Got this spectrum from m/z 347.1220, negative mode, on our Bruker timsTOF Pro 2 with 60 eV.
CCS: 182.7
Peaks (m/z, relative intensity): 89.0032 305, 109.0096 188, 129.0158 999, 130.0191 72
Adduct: [M-H]-
Neutral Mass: 348.1285
Precursor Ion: C18H17F2N2O3-
Fragments: 129.0158 C6H3F2O-, 109.0096 C6H2FO-, 89.0032 C6HO-
Formula: C18H18F2N2O3
Rdbe: 10
Groups: carboxylic acid; tertiary amine; benzene ring; pyridine; piperidine; aryl fluoride
Smiles: O=C(O)c1cccnc1CN1CCC(Oc2ccc(F)cc2F)CC1
